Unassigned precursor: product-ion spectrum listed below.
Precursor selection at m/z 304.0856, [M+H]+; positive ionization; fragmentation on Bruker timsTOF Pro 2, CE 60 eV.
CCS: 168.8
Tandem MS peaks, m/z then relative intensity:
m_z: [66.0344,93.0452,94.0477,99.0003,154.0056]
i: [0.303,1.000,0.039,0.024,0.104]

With [M+H]+ as the ion type, we get M = 304.0856 - 1.0073 = 303.0783.
Accurate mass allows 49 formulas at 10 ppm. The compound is C15H14ClN3O2 (+2.9 ppm, 10 rings plus double bonds).
Product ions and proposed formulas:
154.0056 C7H5ClNO+, loss of C8H10N2O
93.0452 C5H5N2+, loss of C10H10ClNO2
66.0344 C4H4N+, loss of C11H11ClN2O2
Proposed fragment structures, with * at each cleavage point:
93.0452 *c1cnc(C)cn1
ID: n1cc(C)ncc1C(=O)N1CC(C)Oc2c(Cl)cccc21  FORMULA: C15H14ClN3O2
Note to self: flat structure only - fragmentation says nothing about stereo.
